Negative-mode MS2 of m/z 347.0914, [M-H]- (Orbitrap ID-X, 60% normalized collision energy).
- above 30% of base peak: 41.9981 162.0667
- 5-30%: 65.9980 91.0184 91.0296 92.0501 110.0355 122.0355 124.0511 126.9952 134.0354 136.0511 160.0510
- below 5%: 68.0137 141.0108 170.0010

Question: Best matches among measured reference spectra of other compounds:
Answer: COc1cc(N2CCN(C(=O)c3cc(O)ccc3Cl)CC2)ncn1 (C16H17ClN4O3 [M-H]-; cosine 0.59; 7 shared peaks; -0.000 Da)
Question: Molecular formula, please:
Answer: C16H17ClN4O3
Question: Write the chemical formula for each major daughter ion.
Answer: 162.0667 C8H8N3O-, 160.0510 C8H6N3O-, 136.0511 C6H6N3O-, 126.9952 C6H4ClO-, 122.0355 C5H4N3O-, 110.0355 C4H4N3O-, 91.0184 C6H3O-, 41.9981 CNO-
Question: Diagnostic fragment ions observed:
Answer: 41.9981 = cyanate
Question: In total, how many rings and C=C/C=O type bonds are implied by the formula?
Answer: 10
Question: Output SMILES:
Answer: C(=O)(NC1CCN(c2cc(=O)[nH]cn2)C1)c1ccc(Cl)c(OC)c1
